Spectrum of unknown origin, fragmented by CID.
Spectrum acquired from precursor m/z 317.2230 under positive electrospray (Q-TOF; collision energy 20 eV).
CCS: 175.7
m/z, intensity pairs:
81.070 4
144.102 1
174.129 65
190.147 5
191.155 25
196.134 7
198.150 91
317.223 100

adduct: [M+H]+
formula: C19H28N2O2
smiles: CCC1CN(C)c2ccccc2CN1C(=O)C1CCC(O)CC1
